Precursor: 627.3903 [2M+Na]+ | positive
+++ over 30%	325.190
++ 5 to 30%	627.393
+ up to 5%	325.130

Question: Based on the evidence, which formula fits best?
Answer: C18H26N2O2
Question: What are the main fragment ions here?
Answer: 325.190 C18H26N2NaO2+
Question: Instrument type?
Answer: Bruker timsTOF Pro 2
Question: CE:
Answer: 20 eV
Question: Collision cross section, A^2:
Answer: 263.4
